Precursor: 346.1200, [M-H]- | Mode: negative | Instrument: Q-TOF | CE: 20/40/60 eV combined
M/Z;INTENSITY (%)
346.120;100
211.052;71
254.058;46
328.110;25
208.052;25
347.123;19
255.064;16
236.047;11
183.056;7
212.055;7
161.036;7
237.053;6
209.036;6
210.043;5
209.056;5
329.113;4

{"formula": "C20H17N3O3", "groups": "amide; benzene ring; pyridine", "smiles": "NC(=O)c1ccccc1NC(=O)c1ccc(OCc2ccccc2)nc1"}
